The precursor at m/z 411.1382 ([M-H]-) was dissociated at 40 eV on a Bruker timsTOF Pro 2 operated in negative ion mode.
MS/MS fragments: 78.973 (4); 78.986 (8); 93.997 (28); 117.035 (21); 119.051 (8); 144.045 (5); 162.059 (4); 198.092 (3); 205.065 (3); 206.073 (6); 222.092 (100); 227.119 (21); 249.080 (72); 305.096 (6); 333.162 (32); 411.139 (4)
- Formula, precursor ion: C22H23N2O4S-
- Fragment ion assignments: 333.162 C21H21N2O2-; 249.080 C16H11NO2-; 222.092 C15H12NO-; 117.035 C8H5O-; 93.997 CH4NO2S-
- To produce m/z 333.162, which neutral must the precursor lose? CH2O2S
- Which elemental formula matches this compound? C22H24N2O4S
- Structural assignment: CS(=O)(=O)N1CCC(C(=O)NC(c2ccccc2)c2cc3ccccc3o2)CC1
